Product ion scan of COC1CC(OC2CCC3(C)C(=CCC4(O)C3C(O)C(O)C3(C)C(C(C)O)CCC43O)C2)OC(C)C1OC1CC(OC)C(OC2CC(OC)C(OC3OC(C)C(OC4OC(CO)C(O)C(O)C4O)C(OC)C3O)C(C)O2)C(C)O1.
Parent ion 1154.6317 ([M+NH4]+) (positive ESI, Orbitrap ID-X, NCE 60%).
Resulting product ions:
mz|abundance
67.0540|27
69.0332|29
79.0539|33
81.0696|18
85.0280|35
87.0437|16
91.0540|15
95.0489|67
97.0646|100
105.0696|17
113.0598|18
145.1007|20
157.1006|15
175.1124|26
203.1061|16
